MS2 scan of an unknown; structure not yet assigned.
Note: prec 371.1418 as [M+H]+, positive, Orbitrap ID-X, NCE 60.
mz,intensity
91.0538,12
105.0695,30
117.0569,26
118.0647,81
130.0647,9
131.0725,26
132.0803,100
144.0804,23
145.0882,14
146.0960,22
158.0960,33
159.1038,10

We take [M+H]+, so the intact neutral weighs 371.1418 - 1.0073 = 370.1345 Da.
Elemental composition C20H22N2O3S (-1.6 ppm, RDBE 11), picked from 54 formulas within 5 ppm.
Diagnostic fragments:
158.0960 C11H12N+, loss of C9H11NO3S
146.0960 C10H12N+, loss of C10H11NO3S
145.0882 C10H11N+, loss of C10H12NO3S
144.0804 C10H10N+, loss of C10H13NO3S
132.0803 C9H10N+, loss of C11H13NO3S
131.0725 C9H9N+, loss of C11H14NO3S
118.0647 C8H8N+, loss of C12H15NO3S
117.0569 C8H7N+, loss of C12H16NO3S
105.0695 C8H9+, loss of C12H14N2O3S
The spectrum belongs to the C20H22N2O3S compound Cc1ccc(N2C(=O)N(c3cccc(C)c3C)C3CS(=O)(=O)CC32)cc1.
